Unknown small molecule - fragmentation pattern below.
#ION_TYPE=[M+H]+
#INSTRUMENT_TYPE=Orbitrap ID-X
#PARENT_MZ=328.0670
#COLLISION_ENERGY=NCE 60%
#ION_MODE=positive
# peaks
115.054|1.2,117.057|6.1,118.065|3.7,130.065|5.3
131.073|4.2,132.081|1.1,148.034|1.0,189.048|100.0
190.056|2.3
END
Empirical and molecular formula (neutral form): C17H14ClN3S
Please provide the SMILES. Cc1csc(=NN=Cc2ccccc2Cl)n1-c1ccccc1
